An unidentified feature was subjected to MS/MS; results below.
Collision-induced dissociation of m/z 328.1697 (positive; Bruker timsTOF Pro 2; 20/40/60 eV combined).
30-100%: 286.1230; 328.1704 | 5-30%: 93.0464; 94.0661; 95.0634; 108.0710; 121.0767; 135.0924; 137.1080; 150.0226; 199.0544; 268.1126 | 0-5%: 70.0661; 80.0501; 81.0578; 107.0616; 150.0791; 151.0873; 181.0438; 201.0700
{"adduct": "[M+H]+", "neutral_mass": "327.1617", "precursor_ion": "C15H26N3O3S+", "fragments": "286.1230 C12H20N3O3S+; 268.1126 C12H18N3O2S+; 199.0544 C8H11N2O2S+; 150.0226 C4H8NO3S+; 137.1080 C8H13N2+; 135.0924 C8H11N2+; 121.0767 C7H9N2+; 94.0661 C6H8N+", "neutral_losses": "C3H6 (propene) to 286.1230", "diagnostic_ions": "70.0661 = pyrrolinium (proline/pyrrolidine immonium)", "formula": "C15H25N3O3S", "rdbe": "5", "groups": "sulfonamide, pyrrolidine, pyrazole", "smiles": "O=S(=O)(c1c2c(nn1C)CCCC2)N1CCC(OC(C)C)C1", "name": "2-methyl-3-{[(3R)-3-(propan-2-yloxy)pyrrolidin-1-yl]sulfonyl}-4,5,6,7-tetrahydro-2H-indazole"}
